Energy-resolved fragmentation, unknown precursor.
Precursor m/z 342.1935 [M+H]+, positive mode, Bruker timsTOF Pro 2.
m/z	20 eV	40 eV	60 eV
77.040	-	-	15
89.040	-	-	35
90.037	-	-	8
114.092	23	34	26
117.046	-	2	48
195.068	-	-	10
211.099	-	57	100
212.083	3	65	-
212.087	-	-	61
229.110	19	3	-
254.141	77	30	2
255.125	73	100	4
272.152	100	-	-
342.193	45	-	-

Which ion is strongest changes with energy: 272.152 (C14H18N5O+) at the low end, 211.099 (C12H11N4+) at the high end.
Formula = C18H23N5O2
Smiles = CC(C)C(=O)NCCNC(=O)c1nc(C2CC2)n(-c2ccccc2)n1
